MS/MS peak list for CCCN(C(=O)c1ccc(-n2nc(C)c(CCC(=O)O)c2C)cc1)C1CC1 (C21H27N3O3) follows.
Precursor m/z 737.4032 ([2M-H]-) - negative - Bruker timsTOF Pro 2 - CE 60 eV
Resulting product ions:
368.1982 100 C21H26N3O3-
324.2078 43 C20H26N3O-
267.1518 7 C17H19N2O-
308.1761 3 C19H22N3O-
CCS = 267.4
